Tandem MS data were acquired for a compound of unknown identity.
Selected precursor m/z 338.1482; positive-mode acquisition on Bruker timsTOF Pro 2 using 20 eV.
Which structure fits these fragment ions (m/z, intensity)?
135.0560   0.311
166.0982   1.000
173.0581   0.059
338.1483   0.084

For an [M+H]+ ion, the uncharged species has mass 338.1482 - 1.0073 = 337.1409 Da.
Mass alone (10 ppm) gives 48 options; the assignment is C17H18F3N3O, error +2.2 ppm, RDBE 9.
Taking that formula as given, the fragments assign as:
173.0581 C9H8F3+, loss of C8H11N3O
166.0982 C8H12N3O+, loss of C9H7F3
135.0560 C7H7N2O+, loss of C10H12F3N
All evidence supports C17H18F3N3O with the connectivity C(=O)(c1cn2c(n1)CCC2)N(C)C(C)c1ccc(C(F)(F)F)cc1.
